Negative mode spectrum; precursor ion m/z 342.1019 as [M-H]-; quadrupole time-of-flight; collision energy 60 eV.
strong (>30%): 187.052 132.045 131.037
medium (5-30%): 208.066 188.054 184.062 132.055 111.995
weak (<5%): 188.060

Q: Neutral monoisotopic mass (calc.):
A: 343.1088
Q: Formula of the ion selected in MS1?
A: C18H17ClN3O2-
Q: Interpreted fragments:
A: 187.052 C10H7N2O2-, 132.045 C8H6NO-, 111.995 C5H3ClN-
Q: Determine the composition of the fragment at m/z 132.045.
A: C8H6NO-
Q: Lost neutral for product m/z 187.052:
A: C8H10ClN
Q: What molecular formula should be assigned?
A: C18H18ClN3O2
Q: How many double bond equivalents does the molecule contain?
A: 11
Q: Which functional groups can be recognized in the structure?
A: amide; benzene ring; pyridine; aryl chloride
Q: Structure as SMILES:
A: c1(NC(=O)c2ccncc2Cl)cc(C(=O)NCC2CC2)ccc1C
